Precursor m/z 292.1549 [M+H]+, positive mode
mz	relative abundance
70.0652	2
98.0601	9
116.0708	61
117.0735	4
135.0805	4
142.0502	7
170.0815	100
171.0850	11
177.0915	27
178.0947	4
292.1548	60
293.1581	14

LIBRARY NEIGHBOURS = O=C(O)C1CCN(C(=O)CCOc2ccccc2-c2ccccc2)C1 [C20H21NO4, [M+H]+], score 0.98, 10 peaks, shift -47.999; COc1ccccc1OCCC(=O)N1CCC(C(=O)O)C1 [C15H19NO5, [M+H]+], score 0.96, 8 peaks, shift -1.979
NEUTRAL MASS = 291.1471
FORMULA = C16H21NO4
SMILES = C(=O)(CCOc1cccc(C)c1C)N1CCC(C(=O)O)C1
NAME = 1-[3-(2,3-dimethylphenoxy)propanoyl]pyrrolidine-3-carboxylic acid
INSTRUMENT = Bruker timsTOF Pro 2
COLLISION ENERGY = 20 eV
CCS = 172.6
